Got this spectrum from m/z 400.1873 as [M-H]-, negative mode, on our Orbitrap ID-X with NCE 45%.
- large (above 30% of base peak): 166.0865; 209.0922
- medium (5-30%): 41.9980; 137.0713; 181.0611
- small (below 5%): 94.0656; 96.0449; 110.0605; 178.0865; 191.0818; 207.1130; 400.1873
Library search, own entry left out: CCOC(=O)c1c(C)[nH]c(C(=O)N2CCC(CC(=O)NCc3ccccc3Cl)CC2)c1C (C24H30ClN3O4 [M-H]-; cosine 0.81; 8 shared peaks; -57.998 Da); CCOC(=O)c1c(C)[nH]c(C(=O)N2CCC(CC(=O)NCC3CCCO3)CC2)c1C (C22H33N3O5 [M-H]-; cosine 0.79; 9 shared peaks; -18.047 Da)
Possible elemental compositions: C19H29F2N3O2S (-0.7 ppm), C21H27N3O5 (-1.2 ppm), C14H32FN5O3S2 (+3.8 ppm), C18H28FN3O6 (-4.1 ppm), C14H24F5N7O (-4.2 ppm); 38 CHNOPSFCl formulas within 5 ppm
Q: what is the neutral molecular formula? C21H27N3O5
Which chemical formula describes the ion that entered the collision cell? C21H26N3O5-
What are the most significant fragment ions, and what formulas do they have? 209.0922 C10H13N2O3-, 207.1130 C11H15N2O2-, 181.0611 C8H9N2O3-, 166.0865 C9H12NO2-, 137.0713 C7H9N2O-, 96.0449 C5H6NO-, 41.9980 CNO-
Structure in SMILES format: CCOC(=O)c1c(C)[nH]c(C(=O)N2CCCC(C(=O)NCc3ccco3)C2)c1C
Compound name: ETHYL 5-(3-{[(FURAN-2-YL)METHYL]CARBAMOYL}PIPERIDINE-1-CARBONYL)-2,4-DIMETHYL-1H-PYRROLE-3-CARBOXYLATE
